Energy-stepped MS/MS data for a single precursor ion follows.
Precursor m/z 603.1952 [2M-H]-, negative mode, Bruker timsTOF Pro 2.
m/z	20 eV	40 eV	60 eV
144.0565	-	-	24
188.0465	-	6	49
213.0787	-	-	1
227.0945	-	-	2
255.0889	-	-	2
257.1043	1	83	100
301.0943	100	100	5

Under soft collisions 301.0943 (C14H13N4O4-) leads; under hard collisions 257.1043 (C13H13N4O2-) leads.
What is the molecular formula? C14H14N4O4. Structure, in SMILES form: O=C(O)C1COCCN1C(=O)c1cccc(-c2ncn[nH]2)c1.
